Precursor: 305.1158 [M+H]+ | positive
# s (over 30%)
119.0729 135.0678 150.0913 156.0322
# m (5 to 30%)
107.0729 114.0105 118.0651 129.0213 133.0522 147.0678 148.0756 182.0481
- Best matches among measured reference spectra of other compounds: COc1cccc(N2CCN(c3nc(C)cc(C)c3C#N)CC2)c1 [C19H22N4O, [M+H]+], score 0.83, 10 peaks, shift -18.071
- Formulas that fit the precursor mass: C15H17ClN4O (-1.9 ppm), C13H21O6P (+3.1 ppm), C18H18F2S (-4.0 ppm), C12H17F5O3 (-4.1 ppm), C16H12N6O (+4.2 ppm); 28 CHNOPSFCl formulas within 5 ppm
- Deduce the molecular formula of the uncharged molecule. C15H17ClN4O
- Give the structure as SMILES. COc1cccc(N2CCN(c3ncc(Cl)cn3)CC2)c1
- Instrument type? Orbitrap ID-X
- Energy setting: NCE 60
